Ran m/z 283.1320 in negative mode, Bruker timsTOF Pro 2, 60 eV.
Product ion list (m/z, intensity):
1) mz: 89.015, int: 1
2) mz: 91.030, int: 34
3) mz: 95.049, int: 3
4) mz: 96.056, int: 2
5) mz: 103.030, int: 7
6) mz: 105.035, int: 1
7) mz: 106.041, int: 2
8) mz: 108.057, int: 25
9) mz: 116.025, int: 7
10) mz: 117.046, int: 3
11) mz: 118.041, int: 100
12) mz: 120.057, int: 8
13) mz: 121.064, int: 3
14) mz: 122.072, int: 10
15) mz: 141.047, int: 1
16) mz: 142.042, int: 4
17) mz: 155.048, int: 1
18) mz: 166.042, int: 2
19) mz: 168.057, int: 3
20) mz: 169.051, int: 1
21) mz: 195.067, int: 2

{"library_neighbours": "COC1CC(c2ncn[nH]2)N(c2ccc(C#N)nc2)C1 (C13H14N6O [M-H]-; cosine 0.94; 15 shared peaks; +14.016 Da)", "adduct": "[M-H]-", "formula": "C14H16N6O", "fragments": "142.042 C8H4N3-, 122.072 C6H8N3-, 120.057 C6H6N3-, 118.041 C6H4N3-, 116.025 C6H2N3-, 108.057 C5H6N3-, 103.030 C6H3N2-, 91.030 C5H3N2-", "rdbe": "10", "smiles": "COC1CC(c2nc(C)n[nH]2)N(c2ccc(C#N)nc2)C1"}
